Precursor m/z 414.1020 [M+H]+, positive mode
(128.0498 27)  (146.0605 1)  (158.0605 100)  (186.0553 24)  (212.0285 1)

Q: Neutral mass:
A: 413.0942
Q: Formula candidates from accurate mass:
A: C21H17ClFN3O3 (+1.2 ppm), C17H18F3N5S2 (-2.1 ppm), C11H17F6N5O3S (-2.2 ppm), C11H17F2N7O6S (+4.4 ppm); 220 CHNOPSFCl formulas within 10 ppm
Q: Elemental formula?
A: C21H17ClFN3O3
Q: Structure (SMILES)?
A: O=C(Cn1ccc2ccccc2c1=O)NC1CC(=O)N(c2ccc(Cl)c(F)c2)C1
Q: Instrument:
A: Bruker timsTOF Pro 2
Q: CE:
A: 40 eV
Q: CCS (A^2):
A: 189.2
